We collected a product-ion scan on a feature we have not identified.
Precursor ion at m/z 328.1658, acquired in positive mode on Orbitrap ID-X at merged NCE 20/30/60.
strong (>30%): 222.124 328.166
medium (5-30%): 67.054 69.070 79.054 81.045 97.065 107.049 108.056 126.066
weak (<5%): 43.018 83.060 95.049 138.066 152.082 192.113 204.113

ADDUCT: [M+H]+
FORMULA: C18H21N3O3
NAME: (2-{4,5-dihydro-3H-spiro[1,4-benzoxazepine-2,4'-oxan]-4-yl}pyrimidin-4-yl)methanol
SMILES: OCc1ccnc(N2Cc3ccccc3OC3(CCOCC3)C2)n1
